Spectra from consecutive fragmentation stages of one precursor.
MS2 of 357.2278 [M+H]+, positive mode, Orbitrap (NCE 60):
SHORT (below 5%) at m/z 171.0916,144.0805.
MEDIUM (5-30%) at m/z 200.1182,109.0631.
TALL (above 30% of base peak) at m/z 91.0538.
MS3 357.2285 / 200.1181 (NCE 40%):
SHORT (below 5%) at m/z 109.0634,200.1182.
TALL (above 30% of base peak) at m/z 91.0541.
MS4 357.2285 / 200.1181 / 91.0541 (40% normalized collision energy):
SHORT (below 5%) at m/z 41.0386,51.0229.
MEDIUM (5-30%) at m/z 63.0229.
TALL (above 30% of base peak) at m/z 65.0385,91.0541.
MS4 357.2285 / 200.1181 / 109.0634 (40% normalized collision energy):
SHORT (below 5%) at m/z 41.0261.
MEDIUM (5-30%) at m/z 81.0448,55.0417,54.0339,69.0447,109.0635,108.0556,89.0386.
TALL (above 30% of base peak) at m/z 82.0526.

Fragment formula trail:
C20H29N4O2+, minus C8H15NO2 gives C12H14N3+, minus C5H7N3 gives C7H7+
C20H29N4O2+, minus C8H15NO2 gives C12H14N3+, minus C7H7 gives C5H7N3+
Q: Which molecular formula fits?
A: C20H28N4O2
Q: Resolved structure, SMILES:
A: CC(NC(=O)C(N)Cc1cn(Cc2ccccc2)cn1)C1CCOCC1
